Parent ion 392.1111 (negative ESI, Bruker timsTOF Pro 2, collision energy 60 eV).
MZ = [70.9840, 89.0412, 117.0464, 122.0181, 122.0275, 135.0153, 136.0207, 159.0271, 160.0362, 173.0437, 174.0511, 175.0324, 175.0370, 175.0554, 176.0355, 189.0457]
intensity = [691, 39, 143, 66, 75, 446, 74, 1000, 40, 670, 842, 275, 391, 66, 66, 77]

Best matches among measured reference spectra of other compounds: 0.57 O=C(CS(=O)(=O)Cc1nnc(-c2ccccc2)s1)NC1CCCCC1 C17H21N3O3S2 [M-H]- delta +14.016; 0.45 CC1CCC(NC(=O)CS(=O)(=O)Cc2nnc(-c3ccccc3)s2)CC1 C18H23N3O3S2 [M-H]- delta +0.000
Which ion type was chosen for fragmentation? [M-H]-
Assigned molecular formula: C18H23N3O3S2
Any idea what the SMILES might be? CC(C(=O)NC1CCCCC1)S(=O)(=O)Cc1nnc(-c2ccccc2)s1
